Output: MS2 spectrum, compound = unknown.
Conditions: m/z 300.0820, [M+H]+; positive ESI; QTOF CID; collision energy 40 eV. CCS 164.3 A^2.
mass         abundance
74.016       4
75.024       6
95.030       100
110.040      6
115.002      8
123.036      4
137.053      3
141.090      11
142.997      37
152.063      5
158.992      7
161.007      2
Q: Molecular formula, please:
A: C12H14FN3O3S
Q: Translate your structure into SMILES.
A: CC(C)(C)c1nc(NS(=O)(=O)c2cccc(F)c2)no1
